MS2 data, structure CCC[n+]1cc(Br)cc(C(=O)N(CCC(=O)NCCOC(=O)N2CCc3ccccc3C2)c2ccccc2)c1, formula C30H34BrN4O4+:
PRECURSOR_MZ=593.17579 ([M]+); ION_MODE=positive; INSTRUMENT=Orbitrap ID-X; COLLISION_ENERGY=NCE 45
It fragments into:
small (0-5%): 416.09723 [C20H23BrN3O2+]	106.06514 [C7H8N+]	204.10228 [C12H14NO2+]	117.06993 [C9H9+]	142.06532 [C10H8N+]	185.95522 [C6H5BrNO+]	86.05997 [C4H8NO+] | medium (5-30%): 183.93964 [C6H3BrNO+]	276.99774 [C12H10BrN2O+]	288.99789 [C13H10BrN2O+]	319.04465 [C15H16BrN2O+]	55.01790 [C3H3O+] | large (30-100%): 98.06001 [C5H8NO+]	228.00232 [C9H11BrNO+]	160.07590 [C10H10NO+]
